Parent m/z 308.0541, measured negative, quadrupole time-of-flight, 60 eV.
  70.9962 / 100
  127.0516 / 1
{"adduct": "[M-H]-", "candidate_formulas": "C13H15N3O2S2 (+2.6 ppm), C10H19ClF3NS2 (+4.6 ppm), C10H13F2N3O4S (+6.1 ppm); 66 CHNOPSFCl formulas within 10 ppm", "formula": "C13H15N3O2S2", "groups": "amide; thiophene; thiazole", "smiles": "Cc1nc(-c2ccsc2)sc1C(=O)NC(C)(C)C(N)=O"}
